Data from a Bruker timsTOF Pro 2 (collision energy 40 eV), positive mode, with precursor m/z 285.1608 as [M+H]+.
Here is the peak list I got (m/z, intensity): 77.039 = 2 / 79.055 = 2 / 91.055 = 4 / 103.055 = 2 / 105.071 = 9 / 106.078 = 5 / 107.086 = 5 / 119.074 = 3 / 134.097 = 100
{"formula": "C17H20N2O2", "groups": "amide, methoxy, aniline nitrogen, benzene ring", "name": "2-[(3,5-dimethylphenyl)amino]-N-(4-methoxyphenyl)acetamide", "smiles": "O(C)c1ccc(NC(=O)CNc2cc(C)cc(C)c2)cc1"}
